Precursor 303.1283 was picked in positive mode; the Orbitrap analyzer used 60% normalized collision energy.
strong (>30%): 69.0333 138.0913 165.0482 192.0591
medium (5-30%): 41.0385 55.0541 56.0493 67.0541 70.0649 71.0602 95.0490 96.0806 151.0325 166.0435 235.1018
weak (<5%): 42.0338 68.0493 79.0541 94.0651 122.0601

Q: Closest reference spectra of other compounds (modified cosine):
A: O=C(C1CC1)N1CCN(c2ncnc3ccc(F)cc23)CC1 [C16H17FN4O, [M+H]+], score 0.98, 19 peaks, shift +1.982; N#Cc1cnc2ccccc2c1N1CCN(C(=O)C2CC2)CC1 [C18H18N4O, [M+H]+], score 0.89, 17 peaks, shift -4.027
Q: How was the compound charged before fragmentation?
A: [M+H]+
Q: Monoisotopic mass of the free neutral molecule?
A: 302.1201
Q: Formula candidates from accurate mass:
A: C10H22O10 (-0.9 ppm), C13H23N2O2PS (-2.5 ppm), C15H24ClO2P (+2.6 ppm), C15H18N4OS (+3.0 ppm); 20 CHNOPSFCl formulas within 5 ppm
Q: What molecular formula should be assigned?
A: C15H18N4OS
Q: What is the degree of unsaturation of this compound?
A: 9
Q: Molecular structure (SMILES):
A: Cc1csc2c(N3CCN(C(=O)C4CC4)CC3)ncnc12
